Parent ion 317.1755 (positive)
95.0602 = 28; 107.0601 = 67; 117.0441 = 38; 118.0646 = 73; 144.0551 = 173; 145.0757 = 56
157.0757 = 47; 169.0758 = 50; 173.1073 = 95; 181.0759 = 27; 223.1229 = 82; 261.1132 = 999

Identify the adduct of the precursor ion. [M+H]+
Which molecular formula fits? C20H20N4
Q: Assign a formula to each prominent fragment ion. 261.1132 C16H13N4+
RDB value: 13
What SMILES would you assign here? CCCCn1c(-c2cccc(C)c2)nc2nc3ccccc3nc21
Which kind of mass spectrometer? Orbitrap ID-X
Energy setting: NCE 60
